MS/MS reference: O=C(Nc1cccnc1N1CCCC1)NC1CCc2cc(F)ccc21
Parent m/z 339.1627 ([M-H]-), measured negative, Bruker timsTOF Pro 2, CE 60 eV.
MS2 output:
mz=91.031 | relInt=2 | assignment=C5H3N2-
mz=93.045 | relInt=4 | assignment=C5H5N2-
mz=108.057 | relInt=8 | assignment=C5H6N3-
mz=118.041 | relInt=100 | assignment=C6H4N3-
mz=131.049 | relInt=16
mz=132.056 | relInt=14 | assignment=C7H6N3-
mz=134.073 | relInt=6 | assignment=C7H8N3-
mz=160.088 | relInt=21 | assignment=C9H10N3-
mz=162.104 | relInt=19 | assignment=C9H12N3-
